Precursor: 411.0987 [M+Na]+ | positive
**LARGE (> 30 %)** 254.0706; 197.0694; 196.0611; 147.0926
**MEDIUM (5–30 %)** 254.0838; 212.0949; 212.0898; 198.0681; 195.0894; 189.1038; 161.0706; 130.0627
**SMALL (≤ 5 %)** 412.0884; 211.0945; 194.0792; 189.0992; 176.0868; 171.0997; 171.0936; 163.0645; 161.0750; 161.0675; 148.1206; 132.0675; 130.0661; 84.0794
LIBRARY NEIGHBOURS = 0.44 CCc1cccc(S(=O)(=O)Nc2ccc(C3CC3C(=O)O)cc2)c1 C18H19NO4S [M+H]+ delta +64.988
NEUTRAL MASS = 388.1093
CANDIDATE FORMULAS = C19H20N2O5S (+0.5 ppm), C19H17F5O3 (-0.8 ppm), C20H21O6P (+4.9 ppm); 162 CHNOPSFCl formulas within 10 ppm
FORMULA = C19H20N2O5S
SMILES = COC(=O)c1ccc(S(=O)(=O)N2CCCc3cccc(NC(C)=O)c32)cc1
INSTRUMENT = Bruker timsTOF Pro 2
COLLISION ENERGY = 40 eV
CCS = 195.1
